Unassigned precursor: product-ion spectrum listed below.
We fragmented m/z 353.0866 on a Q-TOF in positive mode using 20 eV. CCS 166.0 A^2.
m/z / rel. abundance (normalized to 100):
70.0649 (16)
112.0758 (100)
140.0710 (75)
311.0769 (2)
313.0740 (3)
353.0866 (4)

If [M+H]+ is correct, the neutral compound is 353.0866 - 1.0073 = 352.0793 Da.
Elemental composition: C16H21BrN2O2, +1.9 ppm, RDBE 7.
Which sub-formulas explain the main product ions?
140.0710 C7H10NO2+, loss of C9H12BrN
112.0758 C6H10NO+, loss of C10H12BrNO
70.0649 C4H8N+, loss of C12H14BrNO2; pyrrolinium (proline/pyrrolidine immonium)
Q: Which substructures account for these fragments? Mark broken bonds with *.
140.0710 *C(=O)C1CCCN1C(C)=O
112.0758 *C1CCCN1C(C)=O
70.0649 *C1CCCN1*
Which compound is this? 1-acetyl-N-[1-(4-bromophenyl)propan-2-yl]pyrrolidine-2-carboxamide, C16H21BrN2O2, SMILES CC(=O)N1CCCC1C(=O)NC(C)Cc1ccc(Br)cc1.
